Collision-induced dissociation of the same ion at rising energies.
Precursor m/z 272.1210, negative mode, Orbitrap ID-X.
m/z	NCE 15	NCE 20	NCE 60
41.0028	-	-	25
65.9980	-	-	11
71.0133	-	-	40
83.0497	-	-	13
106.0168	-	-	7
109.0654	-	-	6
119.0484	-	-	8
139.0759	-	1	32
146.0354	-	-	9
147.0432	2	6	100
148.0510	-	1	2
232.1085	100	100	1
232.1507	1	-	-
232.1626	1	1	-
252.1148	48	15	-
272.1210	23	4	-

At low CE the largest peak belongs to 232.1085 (C12H14N3O2-); by high CE, 147.0432 (C7H5N3O-) is largest.
1. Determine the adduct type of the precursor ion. [M-H]-
2. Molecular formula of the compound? C12H17F2N3O2
3. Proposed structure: N(C(=O)CC1CCOCC1)c1c(C(F)F)n[nH]c1C
